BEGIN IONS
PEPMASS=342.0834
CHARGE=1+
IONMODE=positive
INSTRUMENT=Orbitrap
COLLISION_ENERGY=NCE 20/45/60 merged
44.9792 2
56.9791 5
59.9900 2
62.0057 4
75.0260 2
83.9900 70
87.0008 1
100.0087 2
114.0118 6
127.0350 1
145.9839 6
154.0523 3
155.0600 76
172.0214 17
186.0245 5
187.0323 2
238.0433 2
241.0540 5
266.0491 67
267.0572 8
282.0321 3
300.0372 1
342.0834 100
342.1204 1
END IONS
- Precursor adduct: [M+H]+
- What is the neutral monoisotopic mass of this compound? 341.0769
- Possible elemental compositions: C11H7F4N9 (+0.2 ppm), C21H9F2N3 (-1.0 ppm), C16H15N5S2 (-2.2 ppm), C11H18F2N3O3PS (-3.9 ppm), C16H12FN5OS (+4.3 ppm); 45 CHNOPSFCl formulas within 5 ppm
- Chemical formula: C16H15N5S2
- Peak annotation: 267.0572 C13H9N5S+, 266.0491 C13H8N5S+, 56.9791 C2HS+
- Index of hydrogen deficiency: 12
- Which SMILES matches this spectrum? CC(C)SCc1nnc2sc(-c3cccc4cccnc34)nn12
